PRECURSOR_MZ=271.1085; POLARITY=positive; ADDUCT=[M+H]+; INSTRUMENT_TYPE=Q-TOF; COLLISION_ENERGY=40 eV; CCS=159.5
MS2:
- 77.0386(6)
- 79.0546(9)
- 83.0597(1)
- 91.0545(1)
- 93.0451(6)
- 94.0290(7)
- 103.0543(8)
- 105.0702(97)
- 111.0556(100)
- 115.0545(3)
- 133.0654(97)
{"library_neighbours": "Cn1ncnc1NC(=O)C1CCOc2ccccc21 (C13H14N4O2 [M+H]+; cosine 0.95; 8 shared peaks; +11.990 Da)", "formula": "C15H14N2O3", "precursor_ion": "C15H15N2O3+", "smiles": "O=C(Nc1ncccc1O)C1CCOc2ccccc21"}
